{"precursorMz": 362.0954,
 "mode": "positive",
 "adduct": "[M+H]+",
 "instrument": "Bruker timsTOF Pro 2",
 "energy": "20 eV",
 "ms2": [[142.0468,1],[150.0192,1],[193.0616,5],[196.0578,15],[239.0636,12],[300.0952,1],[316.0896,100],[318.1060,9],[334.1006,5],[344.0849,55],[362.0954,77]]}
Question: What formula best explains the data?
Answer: C17H13F2N3O4
Question: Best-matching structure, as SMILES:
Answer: O=C(NC1CCN(c2c(F)cccc2F)C1=O)c1ccc(C(=O)O)nc1
